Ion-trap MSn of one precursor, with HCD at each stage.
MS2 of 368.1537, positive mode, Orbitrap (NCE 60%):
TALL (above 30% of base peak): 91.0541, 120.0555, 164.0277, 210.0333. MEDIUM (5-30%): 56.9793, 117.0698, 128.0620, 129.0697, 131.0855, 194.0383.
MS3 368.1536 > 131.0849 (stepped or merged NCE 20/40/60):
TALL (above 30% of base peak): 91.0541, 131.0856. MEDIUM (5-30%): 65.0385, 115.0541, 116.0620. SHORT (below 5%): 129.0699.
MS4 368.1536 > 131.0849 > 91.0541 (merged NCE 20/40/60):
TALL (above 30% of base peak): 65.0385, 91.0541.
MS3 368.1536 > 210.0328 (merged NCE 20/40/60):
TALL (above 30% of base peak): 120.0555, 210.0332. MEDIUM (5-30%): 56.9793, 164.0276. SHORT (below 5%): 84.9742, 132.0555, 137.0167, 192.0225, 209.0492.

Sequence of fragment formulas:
C19H22N5OS+ -(C9H11N5OS)-> C10H11+ -(C3H4)-> C7H7+
Question: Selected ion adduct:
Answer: [M+H]+
Question: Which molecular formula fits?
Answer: C19H21N5OS
Question: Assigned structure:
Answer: Cn1cc(-c2nc(C(=O)N3CC(CN)C(c4ccccc4)C3)cs2)cn1
